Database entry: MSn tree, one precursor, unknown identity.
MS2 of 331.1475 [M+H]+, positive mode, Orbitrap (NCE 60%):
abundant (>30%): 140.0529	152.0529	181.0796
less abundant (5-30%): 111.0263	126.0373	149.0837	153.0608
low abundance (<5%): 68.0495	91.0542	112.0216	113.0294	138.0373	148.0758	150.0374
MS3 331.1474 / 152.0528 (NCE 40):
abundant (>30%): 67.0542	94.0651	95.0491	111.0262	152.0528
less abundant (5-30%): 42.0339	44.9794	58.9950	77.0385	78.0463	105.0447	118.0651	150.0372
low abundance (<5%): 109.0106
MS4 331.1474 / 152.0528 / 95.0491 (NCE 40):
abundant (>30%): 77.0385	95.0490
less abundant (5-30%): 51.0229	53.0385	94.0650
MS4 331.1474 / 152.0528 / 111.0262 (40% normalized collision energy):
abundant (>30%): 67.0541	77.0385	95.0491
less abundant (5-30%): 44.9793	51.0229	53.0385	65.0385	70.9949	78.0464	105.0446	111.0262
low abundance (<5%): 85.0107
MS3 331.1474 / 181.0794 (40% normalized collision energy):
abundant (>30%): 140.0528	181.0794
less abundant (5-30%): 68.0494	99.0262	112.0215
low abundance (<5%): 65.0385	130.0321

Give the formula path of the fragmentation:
C18H23N2O2S+, minus C10H13NO2 gives C8H10NS+, minus C2H3N gives C6H7S+
C18H23N2O2S+, minus C9H10O2 gives C9H13N2S+
formula	C18H22N2O2S
smiles	Cc1cccc(OCC(=O)N(C)C2CCCc3nc(C)sc32)c1
